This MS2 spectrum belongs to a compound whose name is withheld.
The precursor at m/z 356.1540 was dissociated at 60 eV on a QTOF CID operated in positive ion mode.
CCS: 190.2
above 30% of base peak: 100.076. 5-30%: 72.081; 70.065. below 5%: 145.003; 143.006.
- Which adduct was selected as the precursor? [M+H]+
- m/z 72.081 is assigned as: C4H10N+
- Which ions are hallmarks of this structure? 100.076 = methylene-morpholinium
- What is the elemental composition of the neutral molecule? C17H23ClFN3O2
- What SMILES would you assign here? O=C(CN1CCOCC1)N1CCN(Cc2ccc(F)cc2Cl)CC1
- Assigned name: 1-{4-[(2-chloro-4-fluorophenyl)methyl]piperazin-1-yl}-2-(morpholin-4-yl)ethan-1-one
